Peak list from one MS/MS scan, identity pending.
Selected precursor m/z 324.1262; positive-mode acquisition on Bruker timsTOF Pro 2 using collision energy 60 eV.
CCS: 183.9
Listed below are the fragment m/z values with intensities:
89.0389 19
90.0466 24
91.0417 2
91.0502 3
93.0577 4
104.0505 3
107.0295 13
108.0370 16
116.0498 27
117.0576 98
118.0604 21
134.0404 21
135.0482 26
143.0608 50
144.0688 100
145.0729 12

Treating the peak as [M+H]+ leaves a neutral of 324.1262 - 1.0073 = 323.1189 Da.
10 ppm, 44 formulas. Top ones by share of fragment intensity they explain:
C14H15F2N5O2 -1.4 ppm, 92%
C17H14FN5O +2.1 ppm, 92%
C15H19FN3O2P -3.0 ppm, 92%
C16H19ClFN3O -3.5 ppm, 92%
Tied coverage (C17H14FN5O / C14H15F2N5O2). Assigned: C17H14FN5O | +2.1 ppm | RDBE 13
Main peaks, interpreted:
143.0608 C9H7N2+, loss of C8H8FN3O
135.0482 C8H6FN+, loss of C9H9N4O
134.0404 C8H5FN+, loss of C9H10N4O
116.0498 C8H6N+, loss of C9H9FN4O
108.0370 C7H5F+, loss of C10H10N5O
107.0295 C7H4F+, loss of C10H11N5O
89.0389 C7H5+, loss of C10H10FN5O
Which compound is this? 4-fluoro-2-[({4-[4-(hydroxymethyl)-1H-1,2,3-triazol-1-yl]phenyl}amino)methyl]benzonitrile, C17H14FN5O, SMILES N#Cc1ccc(F)cc1CNc1ccc(-n2cc(CO)nn2)cc1.
